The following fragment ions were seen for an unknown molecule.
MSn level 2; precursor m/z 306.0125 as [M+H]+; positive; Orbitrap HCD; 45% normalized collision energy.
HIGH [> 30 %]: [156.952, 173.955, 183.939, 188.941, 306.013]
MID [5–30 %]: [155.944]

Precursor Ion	C14H13BrNO2+
Fragments	183.939 C6H3BrNO+; 173.955 C5H5BrNO+; 156.952 C5H4BrN+
Formula	C14H12BrNO2
Rdbe	9
Groups	ester, benzene ring, pyridine, aryl bromide
Smiles	Cc1cccc(OC(=O)c2cncc(Br)c2)c1C
